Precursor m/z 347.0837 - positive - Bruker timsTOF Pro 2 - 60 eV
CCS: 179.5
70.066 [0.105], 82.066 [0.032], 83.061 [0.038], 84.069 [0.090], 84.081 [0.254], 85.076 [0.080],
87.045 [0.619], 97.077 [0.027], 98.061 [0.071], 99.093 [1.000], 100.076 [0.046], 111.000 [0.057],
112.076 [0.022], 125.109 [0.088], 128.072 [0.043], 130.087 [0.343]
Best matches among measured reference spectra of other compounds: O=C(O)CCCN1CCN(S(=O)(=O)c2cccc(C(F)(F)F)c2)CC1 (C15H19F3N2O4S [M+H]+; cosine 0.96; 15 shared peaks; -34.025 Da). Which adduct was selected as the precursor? [M+H]+. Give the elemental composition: C14H19ClN2O4S. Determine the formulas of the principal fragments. 130.087 C6H12NO2+; 99.093 C5H11N2+; 87.045 C4H7O2+; 84.081 C5H10N+; 70.066 C4H8N+. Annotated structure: O=C(O)CCCN1CCN(S(=O)(=O)c2ccc(Cl)cc2)CC1.
